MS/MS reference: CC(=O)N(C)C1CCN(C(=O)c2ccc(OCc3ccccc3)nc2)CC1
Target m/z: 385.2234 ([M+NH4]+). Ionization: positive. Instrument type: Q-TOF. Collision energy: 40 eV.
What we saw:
(91.055 61%)|(117.071 2%)|(129.103 53%)|(179.083 3%)|(212.072 100%)|(251.143 9%)|(269.128 56%).
Collision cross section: 203.1
